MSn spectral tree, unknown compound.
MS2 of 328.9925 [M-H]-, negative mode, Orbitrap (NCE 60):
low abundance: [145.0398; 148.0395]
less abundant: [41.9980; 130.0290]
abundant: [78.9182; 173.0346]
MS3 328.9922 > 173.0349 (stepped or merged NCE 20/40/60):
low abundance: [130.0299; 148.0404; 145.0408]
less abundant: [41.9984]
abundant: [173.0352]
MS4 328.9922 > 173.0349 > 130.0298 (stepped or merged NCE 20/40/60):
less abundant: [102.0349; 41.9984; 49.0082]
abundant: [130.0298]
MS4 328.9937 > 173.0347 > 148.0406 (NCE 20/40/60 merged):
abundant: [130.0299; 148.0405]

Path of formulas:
C15H10BrN2O2- -(C6H5Br)-> C9H5N2O2- -(CHNO)-> C8H4NO-
Give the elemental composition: C15H11BrN2O2. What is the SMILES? N1C(=O)Cc2cc(NC(=O)c3ccc(Br)cc3)ccc21.
